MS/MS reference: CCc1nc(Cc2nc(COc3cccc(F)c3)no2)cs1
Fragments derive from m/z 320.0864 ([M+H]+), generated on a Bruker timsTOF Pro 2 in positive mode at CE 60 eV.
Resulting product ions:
ProductMz               Relative intensity [%]  assignment
=======================================================================
70.9962                 19
74.0162                 10
75.0239                 20
77.0394                 11
83.0300                 6                       C5H4F+
95.0300                 100                     C6H4F+
97.0454                 9                       C6H6F+
98.0412                 11
122.0410                14
126.0381                24
138.0361                6
150.0360                8
